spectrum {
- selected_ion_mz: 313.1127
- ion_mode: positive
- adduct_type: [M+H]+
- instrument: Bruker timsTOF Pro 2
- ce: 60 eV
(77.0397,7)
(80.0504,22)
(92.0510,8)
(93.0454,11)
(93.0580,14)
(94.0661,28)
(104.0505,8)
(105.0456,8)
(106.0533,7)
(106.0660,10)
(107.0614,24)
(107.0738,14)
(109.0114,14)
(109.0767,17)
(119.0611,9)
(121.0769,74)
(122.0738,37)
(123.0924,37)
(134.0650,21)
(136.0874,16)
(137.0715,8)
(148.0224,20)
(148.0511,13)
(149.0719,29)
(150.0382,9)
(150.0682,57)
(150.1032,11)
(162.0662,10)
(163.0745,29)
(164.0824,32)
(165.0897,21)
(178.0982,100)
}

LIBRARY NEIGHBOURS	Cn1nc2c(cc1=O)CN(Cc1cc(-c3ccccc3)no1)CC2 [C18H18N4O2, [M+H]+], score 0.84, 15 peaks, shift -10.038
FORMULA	C16H16N4OS
PRECURSOR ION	C16H17N4OS+
FRAGMENTS	178.0982 C9H12N3O+, 165.0897 C8H11N3O+, 164.0824 C8H10N3O+, 163.0745 C8H9N3O+, 149.0719 C8H9N2O+, 123.0924 C7H11N2+, 121.0769 C7H9N2+, 107.0614 C6H7N2+
SMILES	Cn1nc2c(cc1=O)CN(Cc1nc3ccccc3s1)CC2
